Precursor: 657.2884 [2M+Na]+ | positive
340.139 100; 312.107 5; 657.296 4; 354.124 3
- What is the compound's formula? C15H19N5O3
- Structure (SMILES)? COC1CC(c2ncn[nH]2)N(C(=O)c2coc(C3CCC3)n2)C1
- Name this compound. 5-[(2S,4R)-1-(2-cyclobutyl-1,3-oxazole-4-carbonyl)-4-methoxypyrrolidin-2-yl]-1H-1,2,4-triazole
- Instrument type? Bruker timsTOF Pro 2
- Which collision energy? stepped 20/40/60 eV
- CCS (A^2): 257.8
